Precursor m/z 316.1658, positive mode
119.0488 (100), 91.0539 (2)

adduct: [M+H]+
formula: C17H21N3O3
precursor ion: C17H22N3O3+
fragments: 119.0488 C8H7O+
groups: amide; imide; urea; benzene ring; piperidine
smiles: Cc1ccccc1C(=O)N1CCC2(CC1)C(=O)N(C)C(=O)N2C
name: 1,3-dimethyl-8-(2-methylbenzoyl)-1,3,8-triazaspiro[4.5]decane-2,4-dione
instrument: Orbitrap ID-X
collision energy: 30% (normalized)
